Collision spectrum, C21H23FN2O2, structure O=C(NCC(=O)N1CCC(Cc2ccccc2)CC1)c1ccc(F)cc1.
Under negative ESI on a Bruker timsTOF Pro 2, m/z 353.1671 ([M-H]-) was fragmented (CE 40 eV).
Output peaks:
<msms>
<Peak x="134.0407" ab="100"/>
<Peak x="178.0306" ab="63"/>
<Peak x="150.0369" ab="23"/>
<Peak x="95.0300" ab="4"/>
<Peak x="150.0417" ab="3"/>
<Peak x="114.0349" ab="3"/>
<Peak x="120.0258" ab="3"/>
<Peak x="179.0419" ab="3"/>
</msms>
CCS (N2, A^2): 187.6
